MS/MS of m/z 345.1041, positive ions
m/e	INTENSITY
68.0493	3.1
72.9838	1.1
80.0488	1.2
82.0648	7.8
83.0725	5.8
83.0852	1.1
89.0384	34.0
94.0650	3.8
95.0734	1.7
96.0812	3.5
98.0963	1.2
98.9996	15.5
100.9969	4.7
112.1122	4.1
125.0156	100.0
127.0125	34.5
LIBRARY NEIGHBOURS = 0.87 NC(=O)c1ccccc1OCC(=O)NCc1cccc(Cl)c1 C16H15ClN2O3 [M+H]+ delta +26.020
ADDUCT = [M+H]+
CANDIDATE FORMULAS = C15H21ClN2O3S (+2.0 ppm), C13H17FN4O4S (+4.0 ppm), C12H19ClF2N2O5 (+5.1 ppm), C15H24Cl2F2S (+7.1 ppm); 97 CHNOPSFCl formulas within 10 ppm
FORMULA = C15H21ClN2O3S
FRAGMENTS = 125.0156 C7H6Cl+, 112.1122 C7H14N+, 96.0812 C6H10N+, 94.0650 C6H8N+, 89.0384 C7H5+, 83.0725 C5H9N+, 82.0648 C5H8N+, 68.0493 C4H6N+
RDBE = 6
SMILES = Cc1cc(Cl)ccc1S(=O)(=O)N1CCCC(CC(N)=O)CC1
INSTRUMENT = Bruker timsTOF Pro 2
COLLISION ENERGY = 60 eV
CCS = 175.0
